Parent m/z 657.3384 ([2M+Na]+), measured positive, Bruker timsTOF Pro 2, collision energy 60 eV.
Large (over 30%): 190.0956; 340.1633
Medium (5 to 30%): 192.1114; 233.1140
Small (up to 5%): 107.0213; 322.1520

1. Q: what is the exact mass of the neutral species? 317.1739
2. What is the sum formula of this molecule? C17H23N3O3
3. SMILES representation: c1cc(C)ccc1OCC(=O)N1CCCC(N2CCNC2=O)C1
